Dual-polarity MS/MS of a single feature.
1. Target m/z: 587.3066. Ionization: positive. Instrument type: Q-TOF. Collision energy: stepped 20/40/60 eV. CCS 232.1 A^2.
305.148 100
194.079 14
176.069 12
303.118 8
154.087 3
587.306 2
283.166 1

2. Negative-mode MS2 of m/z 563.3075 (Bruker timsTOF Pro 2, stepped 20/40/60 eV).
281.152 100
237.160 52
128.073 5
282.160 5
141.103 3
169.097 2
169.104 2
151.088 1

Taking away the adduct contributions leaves 282.1587 from 587.3066 as [2M+Na]+, 282.1574 from 563.3075 as [2M-H]-.
FORMULA	C14H22N2O4
FRAGMENTS	from the [2M-H]- precursor, 281.152 C14H21N2O4-; 237.160 C13H21N2O2-; 128.073 C6H10NO2-
NAME	2-{1-[2-(2-oxoazepan-1-yl)acetyl]pyrrolidin-2-yl}acetic acid
SMILES	O=C(O)CC1CCCN1C(=O)CN1CCCCCC1=O
